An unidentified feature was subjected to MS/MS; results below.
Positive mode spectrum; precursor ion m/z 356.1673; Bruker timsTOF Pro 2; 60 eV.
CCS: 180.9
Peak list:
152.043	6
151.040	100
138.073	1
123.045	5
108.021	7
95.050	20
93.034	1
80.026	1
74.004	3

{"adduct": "[M+H]+", "formula": "C18H23F2NO4", "smiles": "O(c1cc(OC)ccc1C(=O)N1CCOC(C(F)F)C1)C1CCCC1"}
